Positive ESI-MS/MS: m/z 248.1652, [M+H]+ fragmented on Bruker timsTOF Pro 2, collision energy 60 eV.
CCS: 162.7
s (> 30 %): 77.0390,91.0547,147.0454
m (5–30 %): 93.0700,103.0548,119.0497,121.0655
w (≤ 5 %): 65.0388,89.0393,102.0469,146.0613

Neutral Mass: 247.1572
Precursor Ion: C15H22NO2+
Fragments: 147.0454 C9H7O2+; 91.0547 C7H7+; 77.0390 C6H5+
Diagnostic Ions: 91.0547 = benzyl/tropylium; 77.0390 = phenyl
Formula: C15H21NO2
Rdbe: 6
Groups: amide; benzene ring
Smiles: CCC(CC)CNC(=O)c1ccc2c(c1)CCO2
